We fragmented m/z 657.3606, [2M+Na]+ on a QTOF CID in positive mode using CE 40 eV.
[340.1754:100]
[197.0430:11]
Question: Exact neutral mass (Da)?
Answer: 317.1852
Question: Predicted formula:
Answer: C16H23N5O2
Question: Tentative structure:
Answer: CC(C)CC1COCCN1C(=O)NCc1nnc2ccccn12
